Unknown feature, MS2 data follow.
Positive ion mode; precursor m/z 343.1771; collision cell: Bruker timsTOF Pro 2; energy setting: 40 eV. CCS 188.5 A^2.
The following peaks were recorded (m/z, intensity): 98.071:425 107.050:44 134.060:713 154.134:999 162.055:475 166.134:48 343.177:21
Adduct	[M+H]+
Formula	C18H22N4O3
Rdbe	10
Smiles	c12ccccc1OCC(=O)N2CC(=O)Nc1cc(C(C)(C)C)nn1C
